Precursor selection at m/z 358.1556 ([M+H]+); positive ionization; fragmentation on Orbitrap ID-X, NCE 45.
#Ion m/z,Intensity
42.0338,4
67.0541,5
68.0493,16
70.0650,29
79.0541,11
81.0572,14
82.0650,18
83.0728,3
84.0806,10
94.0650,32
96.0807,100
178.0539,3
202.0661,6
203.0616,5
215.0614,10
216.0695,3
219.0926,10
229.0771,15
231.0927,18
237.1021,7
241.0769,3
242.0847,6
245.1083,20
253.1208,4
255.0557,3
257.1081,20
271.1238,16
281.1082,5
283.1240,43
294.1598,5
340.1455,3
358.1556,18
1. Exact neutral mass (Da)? 357.1489
2. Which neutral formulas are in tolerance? C15H19N9S (-0.2 ppm), C11H24FN5O5S (+0.3 ppm), C9H18F3N9O3 (-0.4 ppm), C19H20FN3O3 (-1.5 ppm), C12H20FN9OS (-3.4 ppm); 36 CHNOPSFCl formulas within 5 ppm
3. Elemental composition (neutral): C19H20FN3O3
4. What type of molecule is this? Quinoline carboxylic acids
5. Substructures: carboxylic acid; tertiary amine; aniline nitrogen; benzene ring; pyridine; piperazine; pyrrolidine
6. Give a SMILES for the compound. CN1CC2CC1CN2c1cc2c(cc1F)c(=O)c(C(=O)O)cn2C1CC1
7. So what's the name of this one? Danofloxacin
